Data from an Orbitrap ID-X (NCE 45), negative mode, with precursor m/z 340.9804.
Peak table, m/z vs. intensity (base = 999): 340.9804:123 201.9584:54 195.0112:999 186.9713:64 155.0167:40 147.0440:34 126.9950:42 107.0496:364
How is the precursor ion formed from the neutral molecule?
[M-H]-
Give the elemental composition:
C15H12Cl2O3S
SMILES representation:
Cc1ccc(S(=O)(=O)CC(=O)c2ccc(Cl)c(Cl)c2)cc1
